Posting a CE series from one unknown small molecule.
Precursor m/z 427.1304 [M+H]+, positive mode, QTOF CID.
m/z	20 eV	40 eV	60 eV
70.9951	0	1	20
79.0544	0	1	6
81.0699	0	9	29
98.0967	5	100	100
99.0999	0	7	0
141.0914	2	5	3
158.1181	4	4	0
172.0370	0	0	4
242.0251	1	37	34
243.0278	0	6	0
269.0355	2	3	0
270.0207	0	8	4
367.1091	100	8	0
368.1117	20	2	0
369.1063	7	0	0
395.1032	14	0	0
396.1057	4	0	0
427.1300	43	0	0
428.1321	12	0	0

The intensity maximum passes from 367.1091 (C18H18F3N2OS+) at low energy to 98.0967 (C6H12N+) at high energy.
Main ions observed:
395.1032 C19H18F3N2O2S+; 367.1091 C18H18F3N2OS+; 98.0967 C6H12N+; 81.0699 C6H9+
Neutral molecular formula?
C20H21F3N2O3S
What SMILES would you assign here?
COC(=O)C1(NC(=O)Cc2csc(-c3ccc(C(F)(F)F)cc3)n2)CCCCC1
Which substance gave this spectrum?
methyl 1-(2-{2-[4-(trifluoromethyl)phenyl]-1,3-thiazol-4-yl}acetamido)cyclohexane-1-carboxylate
